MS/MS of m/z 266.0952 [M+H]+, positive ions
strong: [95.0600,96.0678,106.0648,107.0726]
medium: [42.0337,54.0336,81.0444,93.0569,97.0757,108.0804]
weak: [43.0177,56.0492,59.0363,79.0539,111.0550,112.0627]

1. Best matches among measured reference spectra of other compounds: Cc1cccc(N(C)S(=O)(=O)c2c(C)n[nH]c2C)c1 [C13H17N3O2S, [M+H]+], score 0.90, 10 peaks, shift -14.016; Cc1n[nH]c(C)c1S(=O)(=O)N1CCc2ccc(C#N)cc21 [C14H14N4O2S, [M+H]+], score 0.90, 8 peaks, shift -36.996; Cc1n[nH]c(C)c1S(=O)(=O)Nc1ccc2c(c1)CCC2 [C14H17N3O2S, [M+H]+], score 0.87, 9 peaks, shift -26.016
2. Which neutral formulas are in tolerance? C11H17ClFNO3 (-0.7 ppm), C12H15N3O2S (-2.2 ppm), C6H14F3N3O5 (-2.4 ppm), C10H9F2N7 (-3.1 ppm), C13H16NO3P (+4.3 ppm); 12 CHNOPSFCl formulas within 5 ppm
3. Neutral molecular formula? C12H15N3O2S
4. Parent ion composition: C12H16N3O2S+
5. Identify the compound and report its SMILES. Cc1n[nH]c(C)c1S(=O)(=O)N(C)c1ccccc1
6. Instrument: Orbitrap ID-X
7. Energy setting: 60% (normalized)
